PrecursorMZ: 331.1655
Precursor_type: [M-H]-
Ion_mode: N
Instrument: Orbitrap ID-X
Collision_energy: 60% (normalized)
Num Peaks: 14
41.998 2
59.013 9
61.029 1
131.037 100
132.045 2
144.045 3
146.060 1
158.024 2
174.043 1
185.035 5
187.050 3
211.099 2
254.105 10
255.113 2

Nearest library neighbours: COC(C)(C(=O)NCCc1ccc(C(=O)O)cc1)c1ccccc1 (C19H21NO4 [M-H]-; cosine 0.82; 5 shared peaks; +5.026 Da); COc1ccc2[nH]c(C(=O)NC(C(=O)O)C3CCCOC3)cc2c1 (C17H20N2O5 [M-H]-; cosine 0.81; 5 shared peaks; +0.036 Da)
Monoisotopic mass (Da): 332.1736
Possible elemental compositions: C14H28F3O3P (-0.1 ppm), C16H26F2N2OS (-1.8 ppm), C18H24N2O4 (-2.5 ppm); 18 CHNOPSFCl formulas within 5 ppm
Formula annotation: C18H24N2O4
Peak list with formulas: 254.105 C15H14N2O2-, 131.037 C8H5NO-, 59.013 C2H3O2-
Putative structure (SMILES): COc1ccc2cc(C(=O)NCC3(OCCO)CCCC3)[nH]c2c1
